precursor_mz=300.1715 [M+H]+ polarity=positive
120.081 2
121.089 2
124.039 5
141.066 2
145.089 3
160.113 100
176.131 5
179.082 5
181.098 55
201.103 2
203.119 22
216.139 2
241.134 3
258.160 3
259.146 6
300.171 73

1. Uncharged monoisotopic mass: 299.1634
2. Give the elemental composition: C17H21N3O2
3. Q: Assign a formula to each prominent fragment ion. 259.146 C15H19N2O2+; 258.160 C15H20N3O+; 203.119 C12H15N2O+; 181.098 C9H13N2O2+; 179.082 C9H11N2O2+; 176.131 C11H16N2+; 160.113 C11H14N+; 124.039 C6H6NO2+
4. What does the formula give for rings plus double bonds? 9
5. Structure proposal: Cc1nc(C)c(C(=O)N2Cc3ccccc3N(C)CC2C)o1
6. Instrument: Bruker timsTOF Pro 2
7. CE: 20 eV
8. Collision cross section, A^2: 175.1
